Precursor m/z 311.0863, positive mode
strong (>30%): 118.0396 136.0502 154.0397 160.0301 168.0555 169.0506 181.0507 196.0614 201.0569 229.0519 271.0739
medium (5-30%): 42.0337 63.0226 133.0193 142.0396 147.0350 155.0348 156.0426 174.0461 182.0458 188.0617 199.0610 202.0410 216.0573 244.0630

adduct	[M+H]+
formula	C12H9F3N6O
groups	amide; pyridine; pyrazole; trifluoromethyl
smiles	c1c(C(=O)Nc2cn(C)nc2C(F)(F)F)ccc2nncn12
instrument	Orbitrap ID-X
collision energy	NCE 60
